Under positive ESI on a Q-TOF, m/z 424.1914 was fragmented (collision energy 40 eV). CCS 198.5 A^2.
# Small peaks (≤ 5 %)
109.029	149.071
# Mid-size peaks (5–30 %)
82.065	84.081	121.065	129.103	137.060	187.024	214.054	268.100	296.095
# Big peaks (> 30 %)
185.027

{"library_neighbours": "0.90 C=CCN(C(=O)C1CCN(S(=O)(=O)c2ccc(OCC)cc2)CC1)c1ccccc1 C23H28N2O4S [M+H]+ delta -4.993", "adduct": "[M+H]+", "neutral_mass": "423.1828", "formula": "C20H29N3O5S", "smiles": "CCOc1ccc(S(=O)(=O)N2CCC(C(=O)NC3C(=O)NCCC3C)CC2)cc1", "name": "1-(4-ethoxybenzenesulfonyl)-N-(4-methyl-2-oxopiperidin-3-yl)piperidine-4-carboxamide"}
